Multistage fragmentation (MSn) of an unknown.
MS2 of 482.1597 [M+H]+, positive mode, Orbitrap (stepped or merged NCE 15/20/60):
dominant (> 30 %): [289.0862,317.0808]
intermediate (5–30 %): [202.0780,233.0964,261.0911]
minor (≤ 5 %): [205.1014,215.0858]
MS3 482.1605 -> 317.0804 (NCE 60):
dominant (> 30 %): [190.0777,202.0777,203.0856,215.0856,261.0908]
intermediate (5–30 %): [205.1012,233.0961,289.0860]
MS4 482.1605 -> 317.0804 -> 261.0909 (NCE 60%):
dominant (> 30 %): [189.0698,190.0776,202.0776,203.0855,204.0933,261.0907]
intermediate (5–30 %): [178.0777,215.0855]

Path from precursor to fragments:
C29H24NO6+ -(C9H11NO2)-> C20H13O4+ -(C2O2)-> C18H13O2+
- What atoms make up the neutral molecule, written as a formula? C29H23NO6
- Tentative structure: Cc1c(CC(=O)NC(Cc2ccccc2)C(=O)O)c(=O)oc2cc3occ(-c4ccccc4)c3cc12
- Identify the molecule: EiM07-29223
